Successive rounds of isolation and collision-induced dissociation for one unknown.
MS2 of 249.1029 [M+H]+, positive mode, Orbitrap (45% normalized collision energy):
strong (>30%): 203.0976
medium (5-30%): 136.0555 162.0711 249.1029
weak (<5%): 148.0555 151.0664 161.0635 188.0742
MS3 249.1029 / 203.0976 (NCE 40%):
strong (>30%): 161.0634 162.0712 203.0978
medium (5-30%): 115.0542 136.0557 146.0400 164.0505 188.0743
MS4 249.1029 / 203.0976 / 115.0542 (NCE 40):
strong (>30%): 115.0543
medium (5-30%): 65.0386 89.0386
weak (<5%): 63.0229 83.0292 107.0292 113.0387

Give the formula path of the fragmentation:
C13H14FN2O2+, minus CH2O2 gives C12H12FN2+
{"formula": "C13H13FN2O2", "smiles": "Cc1nn(-c2ccc(F)cc2)c(C)c1CC(=O)O"}
